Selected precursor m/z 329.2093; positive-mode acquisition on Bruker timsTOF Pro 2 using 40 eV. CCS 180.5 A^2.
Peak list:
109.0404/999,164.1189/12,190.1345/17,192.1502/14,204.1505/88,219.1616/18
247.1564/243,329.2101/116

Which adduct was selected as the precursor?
[M+H]+
Precursor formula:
C17H25N6O+
Determine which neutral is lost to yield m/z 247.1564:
C4H6N2
Which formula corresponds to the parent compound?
C17H24N6O
Determine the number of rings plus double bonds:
9
Best-matching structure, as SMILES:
Cn1cc(C(=O)N2CCCC(c3nnc4n3CCCCC4)C2)cn1
